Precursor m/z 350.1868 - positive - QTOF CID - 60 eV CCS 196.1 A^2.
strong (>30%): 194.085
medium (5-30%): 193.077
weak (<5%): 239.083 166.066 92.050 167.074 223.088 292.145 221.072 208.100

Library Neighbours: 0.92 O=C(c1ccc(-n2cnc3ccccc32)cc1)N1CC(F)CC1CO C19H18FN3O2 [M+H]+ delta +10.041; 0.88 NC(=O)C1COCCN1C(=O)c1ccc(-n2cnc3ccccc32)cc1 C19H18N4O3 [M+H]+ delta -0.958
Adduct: [M+H]+
Neutral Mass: 349.1790
Formula: C21H23N3O2
Fragments: 194.085 C13H10N2+, 193.077 C13H9N2+
Groups: amide; alcohol; benzene ring; pyrrolidine; imidazole
Smiles: CC(C)(O)C1CCCN1C(=O)c1ccc(-n2cnc3ccccc32)cc1
Name: 2-{1-[4-(1H-1,3-benzodiazol-1-yl)benzoyl]pyrrolidin-2-yl}propan-2-ol
